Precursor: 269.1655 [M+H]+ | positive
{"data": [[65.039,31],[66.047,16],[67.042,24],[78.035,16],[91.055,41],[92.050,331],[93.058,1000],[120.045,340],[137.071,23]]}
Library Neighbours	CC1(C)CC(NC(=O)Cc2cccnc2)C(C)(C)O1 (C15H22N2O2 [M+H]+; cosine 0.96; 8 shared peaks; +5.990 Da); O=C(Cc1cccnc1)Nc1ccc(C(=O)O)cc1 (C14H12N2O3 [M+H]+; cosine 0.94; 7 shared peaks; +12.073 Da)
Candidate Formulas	C17H20N2O (+2.5 ppm), C16H25ClO (-4.4 ppm), C13H26ClFO2 (-8.6 ppm); 13 CHNOPSFCl formulas within 10 ppm
Formula	C17H20N2O
Smiles	CC(C)(Cc1ccccc1)NC(=O)Cc1cccnc1
Instrument	Bruker timsTOF Pro 2
Collision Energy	60 eV
Ccs	169.6
